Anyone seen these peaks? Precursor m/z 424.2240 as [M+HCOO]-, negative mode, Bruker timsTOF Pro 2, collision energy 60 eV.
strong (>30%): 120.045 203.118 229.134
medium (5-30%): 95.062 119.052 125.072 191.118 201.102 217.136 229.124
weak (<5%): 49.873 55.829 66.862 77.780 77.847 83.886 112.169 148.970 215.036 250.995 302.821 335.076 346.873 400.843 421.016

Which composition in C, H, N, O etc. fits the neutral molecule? C23H29N3O2. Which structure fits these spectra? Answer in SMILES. CC(NC(=O)C(C)N1CCC(NC(=O)c2ccccc2)CC1)c1ccccc1.
